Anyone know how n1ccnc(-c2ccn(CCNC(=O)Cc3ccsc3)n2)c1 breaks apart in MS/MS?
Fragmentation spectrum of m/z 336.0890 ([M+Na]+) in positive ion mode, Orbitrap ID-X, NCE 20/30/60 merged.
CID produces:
336.0892 100 C15H15N5NaOS+
125.0052 67
234.0584 41
197.9743 22
179.9637 8
